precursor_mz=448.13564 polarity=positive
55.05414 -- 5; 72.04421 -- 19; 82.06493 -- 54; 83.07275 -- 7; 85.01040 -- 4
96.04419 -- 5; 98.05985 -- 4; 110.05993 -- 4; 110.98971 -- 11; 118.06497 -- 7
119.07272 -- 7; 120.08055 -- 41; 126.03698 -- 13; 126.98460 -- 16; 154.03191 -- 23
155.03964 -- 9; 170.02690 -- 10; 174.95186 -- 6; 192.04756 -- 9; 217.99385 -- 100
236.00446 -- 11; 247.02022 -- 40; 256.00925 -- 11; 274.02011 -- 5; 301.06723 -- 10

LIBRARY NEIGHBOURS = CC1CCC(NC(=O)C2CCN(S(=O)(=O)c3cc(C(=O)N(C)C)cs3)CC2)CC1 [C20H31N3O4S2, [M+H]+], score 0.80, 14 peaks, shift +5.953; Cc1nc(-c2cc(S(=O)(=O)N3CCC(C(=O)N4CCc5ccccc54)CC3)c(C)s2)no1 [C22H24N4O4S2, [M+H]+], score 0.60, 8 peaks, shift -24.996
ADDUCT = [M+H]+
CANDIDATE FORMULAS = C21H25N3O4S2 (-0.6 ppm), C24H21F4NOS (+0.8 ppm), C29H18FNO3 (+2.9 ppm); 127 CHNOPSFCl formulas within 5 ppm
FORMULA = C21H25N3O4S2
FRAGMENTS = 247.02022 C8H11N2O3S2+, 217.99385 C7H8NO3S2+, 154.03191 C7H8NOS+, 120.08055 C8H10N+, 82.06493 C5H8N+
GROUPS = amide; sulfonamide; benzene ring; piperidine; thiophene
SMILES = CN(C)C(=O)c1csc(S(=O)(=O)N2CCC(C(=O)N3CCc4ccccc43)CC2)c1
NAME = 5-{[4-(2,3-DIHYDRO-1H-INDOLE-1-CARBONYL)PIPERIDIN-1-YL]SULFONYL}-N,N-DIMETHYLTHIOPHENE-3-CARBOXAMIDE
INSTRUMENT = Orbitrap ID-X
COLLISION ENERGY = NCE 60%
